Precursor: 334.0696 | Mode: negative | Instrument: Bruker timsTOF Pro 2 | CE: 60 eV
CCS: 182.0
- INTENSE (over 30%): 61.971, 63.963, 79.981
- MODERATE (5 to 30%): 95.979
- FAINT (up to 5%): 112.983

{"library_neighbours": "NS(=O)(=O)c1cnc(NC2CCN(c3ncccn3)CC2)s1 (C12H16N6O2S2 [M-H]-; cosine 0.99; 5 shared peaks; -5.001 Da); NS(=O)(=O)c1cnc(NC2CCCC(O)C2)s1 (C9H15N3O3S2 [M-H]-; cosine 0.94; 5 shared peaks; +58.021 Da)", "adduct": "[M-H]-", "formula": "C15H17N3O2S2", "precursor_ion": "C15H16N3O2S2-", "fragments": "95.979 C3N2S-; 79.981 H2NO2S-; 63.963 O2S-; 61.971 NOS-", "groups": "sulfonamide, benzene ring, thiazole", "smiles": "c1cccc2c1C1(CC2)CC1CNc1ncc(S(N)(=O)=O)s1", "name": "2-[({2',3'-dihydrospiro[cyclopropane-1,1'-inden]-3-yl}methyl)amino]-1,3-thiazole-5-sulfonamide"}
